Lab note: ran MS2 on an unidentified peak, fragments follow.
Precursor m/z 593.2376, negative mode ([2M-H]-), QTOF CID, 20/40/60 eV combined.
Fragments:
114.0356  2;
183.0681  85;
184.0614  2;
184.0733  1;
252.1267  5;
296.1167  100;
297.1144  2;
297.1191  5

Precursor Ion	C30H29N10O4-
Formula	C15H15N5O2
Rdbe	11
Groups	carboxylic acid; benzene ring; pyrrolidine
Name	(2R)-1-{3-methyl-[1,2,4]triazolo[3,4-a]phthalazin-6-yl}pyrrolidine-2-carboxylic acid
Smiles	Cc1nnc2c3ccccc3c(N3CCCC3C(=O)O)nn12
